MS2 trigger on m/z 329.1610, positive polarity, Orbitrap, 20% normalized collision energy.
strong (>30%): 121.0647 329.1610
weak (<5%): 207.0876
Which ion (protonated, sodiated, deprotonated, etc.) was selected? [M+H]+
Monoisotopic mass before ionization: 328.1535
What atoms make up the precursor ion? C17H21N4O3+
Product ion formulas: 121.0647 C8H9O+
Formula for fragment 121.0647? C8H9O+
Loss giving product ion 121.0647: C9H12N4O2
Empirical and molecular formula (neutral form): C17H20N4O3
Note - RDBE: 10
Substructures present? amide; methoxy; benzene ring; morpholine; pyrimidine
What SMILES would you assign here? COc1cccc(CNC(=O)c2cc(N3CCOCC3)ncn2)c1
